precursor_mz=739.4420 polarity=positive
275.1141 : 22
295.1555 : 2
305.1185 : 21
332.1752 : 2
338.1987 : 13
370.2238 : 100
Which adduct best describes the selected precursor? [2M+H]+. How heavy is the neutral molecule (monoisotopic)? 369.2165. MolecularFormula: C20H27N5O2. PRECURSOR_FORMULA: C40H55N10O4+. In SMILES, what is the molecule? COCc1cccc(CNC2CCN(c3nc(C(N)=O)nc(C)c3C)C2)c1. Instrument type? Bruker timsTOF Pro 2. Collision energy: 60 eV. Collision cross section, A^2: 263.5.
